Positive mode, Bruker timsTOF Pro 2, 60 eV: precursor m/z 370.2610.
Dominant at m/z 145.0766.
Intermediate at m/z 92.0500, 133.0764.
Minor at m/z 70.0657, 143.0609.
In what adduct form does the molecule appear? [M+H]+
Composition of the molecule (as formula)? C21H31N5O
Tentative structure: Cc1cccn2c(CN3CCC(NC(=O)NC4CCCCC4)CC3)cnc12
Identity: 1-cyclohexyl-3-[1-({8-methylimidazo[1,2-a]pyridin-3-yl}methyl)piperidin-4-yl]urea
